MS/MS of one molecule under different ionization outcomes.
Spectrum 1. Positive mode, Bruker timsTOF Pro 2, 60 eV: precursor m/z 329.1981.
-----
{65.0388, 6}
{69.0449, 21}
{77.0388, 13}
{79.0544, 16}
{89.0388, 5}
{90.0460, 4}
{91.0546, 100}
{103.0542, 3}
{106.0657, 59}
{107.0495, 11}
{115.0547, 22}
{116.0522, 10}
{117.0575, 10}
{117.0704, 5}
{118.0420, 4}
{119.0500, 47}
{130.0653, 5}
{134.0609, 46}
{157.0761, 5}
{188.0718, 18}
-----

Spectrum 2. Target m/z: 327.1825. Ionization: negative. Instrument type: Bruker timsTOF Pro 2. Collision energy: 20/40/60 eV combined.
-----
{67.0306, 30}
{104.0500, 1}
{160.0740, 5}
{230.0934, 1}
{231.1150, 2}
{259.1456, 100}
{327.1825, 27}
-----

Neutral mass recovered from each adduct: 328.1908 from 329.1981 as [M+H]+, 328.1898 from 327.1825 as [M-H]-.
Formula: C18H24N4O2
Fragments: from the [M-H]- precursor, 259.1456 C15H19N2O2-; 67.0306 C3H3N2-
Smiles: CCC(C)NC(=O)c1cccc(CNC(=O)CCn2cccn2)c1
